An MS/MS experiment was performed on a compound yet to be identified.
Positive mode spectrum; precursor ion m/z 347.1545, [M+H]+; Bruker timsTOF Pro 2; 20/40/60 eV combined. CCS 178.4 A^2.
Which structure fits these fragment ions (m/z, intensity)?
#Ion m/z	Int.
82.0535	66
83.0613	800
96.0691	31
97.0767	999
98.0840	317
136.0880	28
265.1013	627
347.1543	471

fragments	265.1013 C13H17N2O2S+; 98.0840 C5H10N2+; 97.0767 C5H9N2+; 83.0613 C4H7N2+; 82.0535 C4H6N2+
formula	C17H22N4O2S
rdbe	9
groups	tertiary amine, sulfonamide, benzene ring, piperazine, imidazole
smiles	c1cnc(C2CN(S(=O)(=O)c3ccc(C=C)cc3)CCN2C)n1C
